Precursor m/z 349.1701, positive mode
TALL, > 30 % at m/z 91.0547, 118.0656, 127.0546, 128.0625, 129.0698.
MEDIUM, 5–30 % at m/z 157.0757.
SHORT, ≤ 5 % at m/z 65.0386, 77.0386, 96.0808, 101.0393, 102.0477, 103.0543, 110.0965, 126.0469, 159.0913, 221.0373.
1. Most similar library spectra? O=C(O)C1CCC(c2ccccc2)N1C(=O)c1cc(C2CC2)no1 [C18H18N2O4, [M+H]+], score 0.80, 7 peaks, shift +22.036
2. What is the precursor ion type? [M+H]+
3. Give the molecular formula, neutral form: C17H24N4O2S
4. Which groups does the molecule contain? primary amine; sulfonamide; benzene ring; piperidine; pyrazole
5. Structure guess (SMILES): Cc1ccc(-n2cc(S(=O)(=O)N3CCCC(C(C)N)C3)cn2)cc1
6. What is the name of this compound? 1-(1-{[1-(4-methylphenyl)-1H-pyrazol-4-yl]sulfonyl}piperidin-3-yl)ethan-1-amine
7. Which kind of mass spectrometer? Bruker timsTOF Pro 2
8. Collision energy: 60 eV
9. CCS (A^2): 190.6
